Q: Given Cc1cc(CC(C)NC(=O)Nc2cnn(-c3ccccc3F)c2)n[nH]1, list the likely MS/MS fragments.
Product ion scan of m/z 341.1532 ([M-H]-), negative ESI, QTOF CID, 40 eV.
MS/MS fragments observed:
95.0308 / 8 C6H4F-; 95.0619 / 100 C5H7N2-; 138.1039 / 33 C7H12N3-; 138.1073 / 15; 149.0507 / 7
CCS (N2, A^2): 199.5
